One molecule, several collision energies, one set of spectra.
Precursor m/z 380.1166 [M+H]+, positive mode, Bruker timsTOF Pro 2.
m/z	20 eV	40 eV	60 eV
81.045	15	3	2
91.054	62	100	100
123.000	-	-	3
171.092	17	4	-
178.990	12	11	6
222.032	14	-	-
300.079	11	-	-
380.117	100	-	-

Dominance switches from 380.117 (C21H19ClN3O2+) to 91.054 (C7H7+) across the collision energy range.
{"formula": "C21H18ClN3O2", "smiles": "CN(Cc1cnn(Cc2ccccc2)c1)C(=O)c1cc2cc(Cl)ccc2o1"}
